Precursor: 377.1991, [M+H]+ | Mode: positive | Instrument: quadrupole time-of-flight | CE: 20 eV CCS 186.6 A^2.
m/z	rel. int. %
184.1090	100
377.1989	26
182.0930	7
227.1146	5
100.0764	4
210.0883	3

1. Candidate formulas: C12H25FN10OS (+0.2 ppm), C19H25FN4O3 (+2.0 ppm), C17H22F2N8 (-4.6 ppm); 67 CHNOPSFCl formulas within 10 ppm
2. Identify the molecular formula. C19H25FN4O3
3. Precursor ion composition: C19H26FN4O3+
4. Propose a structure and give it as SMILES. CCC(Cc1ccc(F)cc1)NC(=O)N1CC(C)OC(c2nnc(C)o2)C1
